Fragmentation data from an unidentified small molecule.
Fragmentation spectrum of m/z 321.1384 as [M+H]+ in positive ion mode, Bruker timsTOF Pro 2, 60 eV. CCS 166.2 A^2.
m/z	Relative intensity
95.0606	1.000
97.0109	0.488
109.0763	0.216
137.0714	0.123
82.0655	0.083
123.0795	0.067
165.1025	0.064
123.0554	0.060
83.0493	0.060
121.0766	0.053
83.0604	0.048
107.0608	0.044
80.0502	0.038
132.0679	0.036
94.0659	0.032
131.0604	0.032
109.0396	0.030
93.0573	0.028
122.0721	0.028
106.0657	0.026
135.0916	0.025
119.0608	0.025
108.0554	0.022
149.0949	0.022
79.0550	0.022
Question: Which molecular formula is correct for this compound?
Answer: C15H20N4O2S
Question: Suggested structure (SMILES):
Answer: Cn1cc(C2OCCCC2NC(=O)NCc2ccsc2)cn1
